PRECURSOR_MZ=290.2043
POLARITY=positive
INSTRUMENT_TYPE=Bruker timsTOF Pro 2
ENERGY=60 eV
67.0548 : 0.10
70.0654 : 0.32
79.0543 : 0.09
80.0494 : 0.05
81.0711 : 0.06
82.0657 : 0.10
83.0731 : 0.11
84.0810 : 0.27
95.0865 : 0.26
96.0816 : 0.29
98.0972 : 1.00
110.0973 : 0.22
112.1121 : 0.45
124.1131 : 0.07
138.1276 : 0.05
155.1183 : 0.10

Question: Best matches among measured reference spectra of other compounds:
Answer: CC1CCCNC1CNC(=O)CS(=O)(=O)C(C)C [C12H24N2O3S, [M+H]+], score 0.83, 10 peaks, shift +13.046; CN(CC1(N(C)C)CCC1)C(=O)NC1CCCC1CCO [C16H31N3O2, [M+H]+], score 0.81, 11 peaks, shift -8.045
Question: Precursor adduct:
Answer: [M+H]+
Question: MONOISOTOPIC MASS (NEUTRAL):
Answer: 289.1966
Question: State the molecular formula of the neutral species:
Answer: C14H25F2N3O
Question: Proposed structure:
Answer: CC(NC(=O)NCC(F)F)C1CCCN(C2CCC2)C1
